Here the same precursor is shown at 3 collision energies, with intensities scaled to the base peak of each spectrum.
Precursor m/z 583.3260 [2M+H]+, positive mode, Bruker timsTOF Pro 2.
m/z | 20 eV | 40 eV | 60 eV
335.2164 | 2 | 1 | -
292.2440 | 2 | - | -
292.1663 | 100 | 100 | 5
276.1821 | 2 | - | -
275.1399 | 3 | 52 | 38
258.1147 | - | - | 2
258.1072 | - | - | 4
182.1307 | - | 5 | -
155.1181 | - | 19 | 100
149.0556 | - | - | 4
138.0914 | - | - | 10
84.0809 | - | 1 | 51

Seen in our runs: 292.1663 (C15H22N3O3+) tops the low-energy scan, 155.1181 (C8H15N2O+) tops the high-energy scan.
1. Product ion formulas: 292.1663 C15H22N3O3+; 275.1399 C15H19N2O3+; 155.1181 C8H15N2O+; 138.0914 C8H12NO+; 84.0809 C5H10N+
2. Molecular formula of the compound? C15H21N3O3
3. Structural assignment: NC(=O)c1ccc(OCCC(=O)N2CCCC(N)C2)cc1
